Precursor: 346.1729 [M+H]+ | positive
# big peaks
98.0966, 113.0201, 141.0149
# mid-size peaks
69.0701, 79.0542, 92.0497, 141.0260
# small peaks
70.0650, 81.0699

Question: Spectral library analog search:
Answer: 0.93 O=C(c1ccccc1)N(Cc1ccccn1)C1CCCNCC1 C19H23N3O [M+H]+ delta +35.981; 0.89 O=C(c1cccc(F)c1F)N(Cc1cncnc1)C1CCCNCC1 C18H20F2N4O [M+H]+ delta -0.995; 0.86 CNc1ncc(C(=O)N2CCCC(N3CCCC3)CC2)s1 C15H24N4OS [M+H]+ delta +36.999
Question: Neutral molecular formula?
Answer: C19H21F2N3O
Question: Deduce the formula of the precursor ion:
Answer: C19H22F2N3O+
Question: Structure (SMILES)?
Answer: O=C(c1ccc(F)c(F)c1)N(Cc1ccccn1)C1CCCNCC1
Question: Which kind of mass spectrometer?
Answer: Bruker timsTOF Pro 2
Question: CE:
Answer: 60 eV
Question: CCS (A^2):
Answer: 179.1
